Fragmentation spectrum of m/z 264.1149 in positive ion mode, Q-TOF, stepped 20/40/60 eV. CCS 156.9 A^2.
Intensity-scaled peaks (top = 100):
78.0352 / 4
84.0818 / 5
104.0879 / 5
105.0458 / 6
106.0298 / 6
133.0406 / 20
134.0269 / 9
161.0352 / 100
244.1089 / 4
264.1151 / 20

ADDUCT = [M+H]+
FORMULA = C13H14FN3O2
RDBE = 8
SMILES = CC1(F)CCN(C(=O)c2cc(-c3ccoc3)n[nH]2)C1
